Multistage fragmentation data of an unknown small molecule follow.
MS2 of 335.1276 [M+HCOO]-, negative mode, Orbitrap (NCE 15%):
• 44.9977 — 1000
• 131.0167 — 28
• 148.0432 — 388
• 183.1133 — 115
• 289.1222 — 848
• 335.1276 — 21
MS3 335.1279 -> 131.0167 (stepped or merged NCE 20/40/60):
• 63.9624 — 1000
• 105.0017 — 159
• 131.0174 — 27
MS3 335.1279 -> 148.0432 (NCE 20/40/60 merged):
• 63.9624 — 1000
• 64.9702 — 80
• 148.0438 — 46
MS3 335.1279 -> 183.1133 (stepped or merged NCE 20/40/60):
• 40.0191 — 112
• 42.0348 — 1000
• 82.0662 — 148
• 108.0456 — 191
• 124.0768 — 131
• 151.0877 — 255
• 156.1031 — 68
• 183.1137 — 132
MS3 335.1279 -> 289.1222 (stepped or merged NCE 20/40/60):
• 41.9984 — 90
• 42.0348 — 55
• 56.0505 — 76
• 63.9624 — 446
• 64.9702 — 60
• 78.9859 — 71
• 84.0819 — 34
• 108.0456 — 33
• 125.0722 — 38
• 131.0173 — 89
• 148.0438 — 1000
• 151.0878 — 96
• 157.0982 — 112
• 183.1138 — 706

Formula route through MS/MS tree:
C13H23N2O6S- -(C8H16N2O4)-> C5H7O2S-
C13H23N2O6S- -(C8H13NO4)-> C5H10NO2S-
C13H23N2O6S- -(C4H8O4S)-> C9H15N2O2-
C13H23N2O6S- -(CH2O2)-> C12H21N2O4S-
{"formula": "C12H22N2O4S", "smiles": "COC1(CNC(=O)N2CCS(=O)(=O)CC2C)CCC1"}
